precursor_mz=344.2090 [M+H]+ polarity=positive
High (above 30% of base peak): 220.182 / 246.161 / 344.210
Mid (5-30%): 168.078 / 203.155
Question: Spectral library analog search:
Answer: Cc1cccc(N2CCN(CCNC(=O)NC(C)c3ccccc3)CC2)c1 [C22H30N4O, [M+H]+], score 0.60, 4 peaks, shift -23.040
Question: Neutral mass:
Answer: 343.2008
Question: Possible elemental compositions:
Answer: C13H28F3N5S (-0.1 ppm), C18H25N5O2 (+2.6 ppm), C12H27F2N5O4 (-4.0 ppm), C13H25F4N5O (+6.4 ppm); 28 CHNOPSFCl formulas within 10 ppm
Question: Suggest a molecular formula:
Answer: C18H25N5O2
Question: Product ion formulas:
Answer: 246.161 C14H20N3O+, 220.182 C13H22N3+, 203.155 C13H19N2+, 168.078 C7H10N3O2+
Question: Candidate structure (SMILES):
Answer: c1(C)cccc(N2CCN(CCNC(=O)NCc3ccon3)CC2)c1
Question: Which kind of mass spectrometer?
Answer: Bruker timsTOF Pro 2
Question: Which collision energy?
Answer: 20 eV
Question: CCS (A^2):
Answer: 187.1
